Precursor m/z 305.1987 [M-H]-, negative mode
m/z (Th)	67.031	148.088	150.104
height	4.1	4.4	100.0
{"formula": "C16H26N4O2", "fragments": "150.104 C8H12N3-, 148.088 C8H10N3-, 67.031 C3H3N2-", "rdbe": "6", "groups": "methoxy; urea; piperidine; pyrazole", "smiles": "COC1CCC(NC(=O)N2CCCCC2c2cc[nH]n2)CC1", "name": "N-(4-methoxycyclohexyl)-2-(1H-pyrazol-3-yl)piperidine-1-carboxamide", "instrument": "Bruker timsTOF Pro 2", "collision_energy": "40 eV", "ccs": "177.1"}
